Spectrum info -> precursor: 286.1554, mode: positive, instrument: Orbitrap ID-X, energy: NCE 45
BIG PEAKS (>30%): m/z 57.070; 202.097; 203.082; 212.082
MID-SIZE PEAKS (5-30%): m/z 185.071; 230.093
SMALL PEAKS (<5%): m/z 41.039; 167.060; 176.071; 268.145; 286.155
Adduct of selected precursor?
[M+H]+
Mass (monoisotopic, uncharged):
285.1477
Which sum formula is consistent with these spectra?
C16H19N3O2
What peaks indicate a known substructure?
57.070 = butyl cation
Identify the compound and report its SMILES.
CC(C)(C)C(=O)Nc1ccc(-c2cc(CO)ccn2)cn1
